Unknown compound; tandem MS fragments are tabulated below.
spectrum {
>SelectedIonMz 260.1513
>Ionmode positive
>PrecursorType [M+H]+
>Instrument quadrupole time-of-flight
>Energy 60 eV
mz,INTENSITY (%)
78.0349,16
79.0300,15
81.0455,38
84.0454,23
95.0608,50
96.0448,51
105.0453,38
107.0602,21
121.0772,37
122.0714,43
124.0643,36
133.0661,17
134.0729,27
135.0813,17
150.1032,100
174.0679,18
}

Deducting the [M+H]+ adduct from the precursor gives 260.1513 - 1.0073 = 259.1440 Da.
Accurate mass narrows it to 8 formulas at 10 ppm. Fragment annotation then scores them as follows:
C10H18FN5O2 -1.7 ppm, 87%
C13H17N5O +2.8 ppm, 100%
C11H22N3O2P -3.6 ppm, 82%
C12H22ClN3O -4.3 ppm, 36%
Result: C13H17N5O explains the most MS/MS signal at +2.8 ppm, RDBE 8.
Can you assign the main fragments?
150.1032 C8H12N3+, loss of C5H6N2O
122.0714 C6H8N3+, loss of C7H10N2O
105.0453 C6H5N2+, loss of C7H13N3O
95.0608 C5H7N2+, loss of C8H11N3O
81.0455 C4H5N2+, loss of C9H13N3O
Cleavage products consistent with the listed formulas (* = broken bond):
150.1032 *CNc1ccnc(C(C)C)n1
81.0455 *c1ccnc(*)n1
All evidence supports C13H17N5O with the connectivity Cc1cc(=O)[nH]c(CNc2ccnc(C(C)C)n2)n1.
